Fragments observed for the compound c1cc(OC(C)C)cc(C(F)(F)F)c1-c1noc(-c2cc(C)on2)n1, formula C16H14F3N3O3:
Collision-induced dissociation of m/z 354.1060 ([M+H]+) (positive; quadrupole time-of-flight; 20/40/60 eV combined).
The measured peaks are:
strong (>30%): 110.024
medium (5-30%): 216.057 229.023 [C9H4F3N2O2+] 271.070 [C12H10F3N2O2+] 294.049 [C13H7F3N3O2+] 312.060 [C13H9F3N3O3+]
weak (<5%): 163.031 201.027 [C8H4F3N2O+] 218.053 238.059 [C11H7F3N3+] 264.059 266.054 [C12H7F3N3O+] 274.043 292.054 [C13H8F2N3O3+] 354.107 [C16H15F3N3O3+]
